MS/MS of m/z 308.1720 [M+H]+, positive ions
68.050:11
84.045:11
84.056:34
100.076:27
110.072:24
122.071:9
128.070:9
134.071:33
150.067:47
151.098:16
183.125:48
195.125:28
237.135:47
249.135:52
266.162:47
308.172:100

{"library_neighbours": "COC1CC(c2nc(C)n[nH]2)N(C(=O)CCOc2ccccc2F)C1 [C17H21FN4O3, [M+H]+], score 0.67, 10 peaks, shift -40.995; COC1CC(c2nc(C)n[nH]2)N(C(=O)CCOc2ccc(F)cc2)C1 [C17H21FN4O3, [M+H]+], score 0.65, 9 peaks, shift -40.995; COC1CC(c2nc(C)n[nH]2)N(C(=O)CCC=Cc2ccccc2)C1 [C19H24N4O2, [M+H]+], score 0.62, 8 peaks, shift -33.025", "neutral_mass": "307.1644", "formula": "C14H21N5O3", "smiles": "COC1CC(c2nc(C)n[nH]2)N(C(=O)C2CN(C(C)=O)C2)C1", "name": "1-{3-[(2S,4R)-4-methoxy-2-(3-methyl-1H-1,2,4-triazol-5-yl)pyrrolidine-1-carbonyl]azetidin-1-yl}ethan-1-one", "instrument": "Bruker timsTOF Pro 2", "collision_energy": "stepped 20/40/60 eV", "ccs": "167.8"}
